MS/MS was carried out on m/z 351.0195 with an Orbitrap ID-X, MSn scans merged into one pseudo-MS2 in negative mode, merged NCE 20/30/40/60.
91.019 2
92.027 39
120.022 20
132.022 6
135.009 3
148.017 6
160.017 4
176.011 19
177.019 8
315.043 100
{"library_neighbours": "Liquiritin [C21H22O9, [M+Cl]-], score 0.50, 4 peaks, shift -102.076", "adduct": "[M+Cl]-", "neutral_mass": "316.0502", "formula": "C17H13ClO4", "rdbe": "11", "smiles": "Cc1cc(Oc2coc3cc(O)ccc3c2=O)cc(C)c1Cl"}
